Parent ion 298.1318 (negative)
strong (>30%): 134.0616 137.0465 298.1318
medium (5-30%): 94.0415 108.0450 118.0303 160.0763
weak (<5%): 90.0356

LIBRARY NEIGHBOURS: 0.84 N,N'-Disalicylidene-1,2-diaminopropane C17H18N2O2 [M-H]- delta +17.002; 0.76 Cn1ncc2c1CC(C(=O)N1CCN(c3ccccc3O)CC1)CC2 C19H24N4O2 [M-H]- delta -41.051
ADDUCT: [M-H]-
NEUTRAL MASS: 299.1382
FORMULA: C15H17N5O2
FRAGMENTS: 160.0763 C10H10NO-, 137.0465 C5H5N4O-, 134.0616 C8H8NO-, 118.0303 C7H4NO-, 94.0415 C4H4N3-
SMILES: c1(C(N)=O)cncc(N2CCN(c3ccccc3O)CC2)n1
INSTRUMENT: Bruker timsTOF Pro 2
COLLISION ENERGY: 20/40/60 eV combined
CCS: 170.3
